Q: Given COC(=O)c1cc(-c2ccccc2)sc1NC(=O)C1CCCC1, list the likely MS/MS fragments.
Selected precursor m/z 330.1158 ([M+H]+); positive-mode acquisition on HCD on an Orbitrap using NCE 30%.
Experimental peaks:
69.0696 / 24 = C5H9+, 97.0644 / 5 = C6H9O+, 202.0319 / 27 = C11H8NOS+, 220.0424 / 9 = C11H10NO2S+, 234.0583 / 100 = C12H12NO2S+, 298.0895 / 13 = C17H16NO2S+
